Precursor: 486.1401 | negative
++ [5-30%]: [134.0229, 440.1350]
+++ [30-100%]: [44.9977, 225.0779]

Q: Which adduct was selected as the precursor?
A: [M+HCOO]-
Q: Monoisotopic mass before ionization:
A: 441.1413
Q: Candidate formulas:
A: C22H18F3N5O2 (+1.4 ppm), C22H26F3NOS2 (+2.5 ppm), C16H23N7O6S (-2.6 ppm), C16H29ClFN5O2S2 (-3.7 ppm); 113 CHNOPSFCl formulas within 5 ppm
Q: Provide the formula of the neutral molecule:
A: C22H18F3N5O2
Q: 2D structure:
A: O=C(NCCn1ncc2c(=O)n(Cc3ccccc3)cnc21)c1ccccc1C(F)(F)F
Q: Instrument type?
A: Orbitrap ID-X
Q: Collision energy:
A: merged NCE 15/20/60
